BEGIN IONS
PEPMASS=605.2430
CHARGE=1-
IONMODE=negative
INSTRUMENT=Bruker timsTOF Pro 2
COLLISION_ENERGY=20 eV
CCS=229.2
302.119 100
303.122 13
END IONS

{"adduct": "[2M-H]-", "formula": "C12H21N3O4S"}
